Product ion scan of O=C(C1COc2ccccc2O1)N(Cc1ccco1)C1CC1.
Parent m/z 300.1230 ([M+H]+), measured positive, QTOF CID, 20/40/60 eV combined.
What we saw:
LARGE at m/z 81.034 [C5H5O+].
MEDIUM at m/z 70.065 [C4H8N+]	107.049 [C7H7O+]	135.045 [C8H7O2+]	204.102 [C12H14NO2+]	232.097 [C13H14NO3+].
SMALL at m/z 300.122 [C17H18NO4+].
Collision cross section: 164.2
